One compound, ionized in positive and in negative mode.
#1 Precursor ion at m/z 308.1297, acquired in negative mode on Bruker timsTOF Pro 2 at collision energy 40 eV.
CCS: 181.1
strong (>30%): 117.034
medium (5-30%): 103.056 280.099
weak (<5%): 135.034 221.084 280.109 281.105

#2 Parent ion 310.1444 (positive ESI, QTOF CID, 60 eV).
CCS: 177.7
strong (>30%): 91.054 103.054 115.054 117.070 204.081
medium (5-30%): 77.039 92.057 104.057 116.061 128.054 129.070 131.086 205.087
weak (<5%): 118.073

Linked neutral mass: 309.1370 from 308.1297 as [M-H]-; 309.1371 from 310.1444 as [M+H]+
Question: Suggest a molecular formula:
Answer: C19H19NO3
Question: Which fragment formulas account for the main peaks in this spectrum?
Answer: from the [M-H]- precursor, 280.099 C17H14NO3-; 135.034 C7H5NO2-; 117.034 C8H5O-; 103.056 C8H7-
Question: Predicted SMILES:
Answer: O=C(Nc1ccc(C(=O)OC)cc1)C1(c2ccccc2)CCC1
